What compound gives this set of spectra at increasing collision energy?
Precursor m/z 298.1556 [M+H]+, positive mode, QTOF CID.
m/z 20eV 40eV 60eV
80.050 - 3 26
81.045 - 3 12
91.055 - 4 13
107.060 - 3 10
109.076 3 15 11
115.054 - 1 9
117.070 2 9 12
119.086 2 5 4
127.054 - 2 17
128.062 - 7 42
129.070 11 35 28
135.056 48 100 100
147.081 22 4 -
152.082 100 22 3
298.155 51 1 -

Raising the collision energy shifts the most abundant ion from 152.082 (C7H10N3O+) to 135.056 (C7H7N2O+).
Formula	C17H19N3O2
Name	rac-N-[(1R,2S)-2-hydroxy-1,2,3,4-tetrahydronaphthalen-1-yl]-4H,5H,6H-pyrrolo[1,2-b]pyrazole-3-carboxamide
Smiles	O=C(NC1c2ccccc2CCC1O)c1cnn2c1CCC2
